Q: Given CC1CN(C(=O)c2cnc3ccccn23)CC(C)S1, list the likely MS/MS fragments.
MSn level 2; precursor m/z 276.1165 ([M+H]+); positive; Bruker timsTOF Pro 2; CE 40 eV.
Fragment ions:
S (> 30 %): [119.061 / 147.056 / 276.117]
M (5–30 %): [78.034 / 118.053 / 145.040 / 174.067 / 202.098]
